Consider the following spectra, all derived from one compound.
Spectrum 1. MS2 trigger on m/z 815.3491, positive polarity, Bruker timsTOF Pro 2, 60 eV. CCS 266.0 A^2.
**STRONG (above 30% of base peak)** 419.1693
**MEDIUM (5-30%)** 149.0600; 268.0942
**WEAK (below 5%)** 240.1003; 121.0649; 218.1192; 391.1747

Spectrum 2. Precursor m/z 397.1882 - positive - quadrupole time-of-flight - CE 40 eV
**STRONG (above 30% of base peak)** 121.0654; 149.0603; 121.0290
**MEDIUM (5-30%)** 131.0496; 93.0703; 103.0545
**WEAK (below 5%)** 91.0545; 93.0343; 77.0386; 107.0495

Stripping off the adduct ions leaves 396.1799 from 815.3491 as [2M+Na]+, 396.1809 from 397.1882 as [M+H]+.
- what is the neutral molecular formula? C21H24N4O4
- Interpreted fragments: from the [2M+Na]+ precursor, 419.1693 C21H24N4NaO4+, 240.1003 C13H15NNaO2+, 149.0600 C9H9O2+
- What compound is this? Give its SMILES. CCCc1nc(-c2noc(C3CCCN3C(=O)c3ccccc3OCC)n2)co1
- Common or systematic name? 5-[1-(2-ethoxybenzoyl)pyrrolidin-2-yl]-3-(2-propyl-1,3-oxazol-4-yl)-1,2,4-oxadiazole
